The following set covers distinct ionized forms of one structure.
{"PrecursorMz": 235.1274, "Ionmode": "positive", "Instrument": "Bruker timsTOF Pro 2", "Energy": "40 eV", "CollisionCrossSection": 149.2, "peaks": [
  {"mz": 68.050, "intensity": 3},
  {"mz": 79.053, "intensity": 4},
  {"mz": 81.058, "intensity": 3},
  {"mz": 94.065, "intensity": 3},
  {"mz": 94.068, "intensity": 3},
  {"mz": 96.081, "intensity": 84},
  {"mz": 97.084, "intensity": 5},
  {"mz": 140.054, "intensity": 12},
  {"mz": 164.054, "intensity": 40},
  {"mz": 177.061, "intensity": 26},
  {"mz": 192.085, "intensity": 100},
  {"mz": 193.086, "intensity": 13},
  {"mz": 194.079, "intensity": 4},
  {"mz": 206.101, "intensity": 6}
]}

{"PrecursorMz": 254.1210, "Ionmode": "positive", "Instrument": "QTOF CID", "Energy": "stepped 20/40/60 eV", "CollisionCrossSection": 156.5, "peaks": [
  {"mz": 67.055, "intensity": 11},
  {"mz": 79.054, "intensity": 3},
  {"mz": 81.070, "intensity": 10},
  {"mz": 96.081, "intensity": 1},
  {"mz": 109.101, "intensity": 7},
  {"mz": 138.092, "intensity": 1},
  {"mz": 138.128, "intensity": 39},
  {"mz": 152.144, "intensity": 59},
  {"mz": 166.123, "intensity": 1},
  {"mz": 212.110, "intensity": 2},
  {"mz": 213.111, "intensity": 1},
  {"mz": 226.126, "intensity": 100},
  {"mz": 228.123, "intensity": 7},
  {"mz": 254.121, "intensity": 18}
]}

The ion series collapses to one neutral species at 270.1413 from 235.1274 as [M+H-2H2O]+; 270.1403 from 254.1210 as [M+H-NH3]+.
formula	C13H22N2O2S
fragments	from the [M+H-2H2O]+ precursor, 192.085 C11H14NS+; 177.061 C10H11NS+; 164.054 C9H10NS+; 140.054 C7H10NS+; 96.081 C6H10N+
smiles	NC(=O)CSCC(=O)N1CCC2CCCCC2C1
